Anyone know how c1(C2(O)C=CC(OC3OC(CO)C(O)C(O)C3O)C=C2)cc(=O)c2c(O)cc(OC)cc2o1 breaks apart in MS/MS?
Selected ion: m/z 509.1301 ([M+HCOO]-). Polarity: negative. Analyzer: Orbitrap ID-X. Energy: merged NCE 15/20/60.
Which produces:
283.060	100	C16H11O5-
268.036	56	C15H8O5-
117.034	17	C8H5O-
301.070	12	C16H13O6-
139.040	11	C7H7O3-
124.016	10	C6H4O3-
161.024	6	C9H5O3-
44.998	5	CHO2-
463.122	4	C22H23O11-
181.050	3	C9H9O4-
207.029	3	C10H7O5-
165.019	2
